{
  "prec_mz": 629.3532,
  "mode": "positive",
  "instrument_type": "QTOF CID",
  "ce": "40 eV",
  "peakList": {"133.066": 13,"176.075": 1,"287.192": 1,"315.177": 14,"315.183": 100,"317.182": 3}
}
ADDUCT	[2M+H]+
NEUTRAL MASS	314.1743
FORMULA	C17H22N4O2
PRECURSOR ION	C34H45N8O4+
SMILES	CC(C)c1nnc(CNC(=O)C2OCCc3ccccc32)n1C
